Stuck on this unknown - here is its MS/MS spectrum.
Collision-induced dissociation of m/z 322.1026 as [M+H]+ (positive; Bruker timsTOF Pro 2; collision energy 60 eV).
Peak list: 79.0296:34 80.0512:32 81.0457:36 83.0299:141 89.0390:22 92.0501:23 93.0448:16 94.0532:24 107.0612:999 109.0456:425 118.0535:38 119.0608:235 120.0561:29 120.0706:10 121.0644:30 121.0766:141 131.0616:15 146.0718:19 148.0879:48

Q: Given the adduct [M+H]+, what is the neutral mass? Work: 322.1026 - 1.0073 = 321.0953 Da.
Of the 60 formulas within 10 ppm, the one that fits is C15H16FN3O2S (+1.9 ppm, RDBE 9).
The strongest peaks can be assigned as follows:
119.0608 C7H7N2+, loss of C8H10FNO2S
109.0456 C7H6F+, loss of C8H11N3O2S; fluorobenzyl
79.0296 C4H3N2+, loss of C11H14FNO2S
Answer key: 2-[1-(4-fluoro-2-methylbenzenesulfonyl)pyrrolidin-3-yl]pyrimidine (C15H16FN3O2S); SMILES O=S(=O)(c1ccc(F)cc1C)N1CCC(c2ncccn2)C1
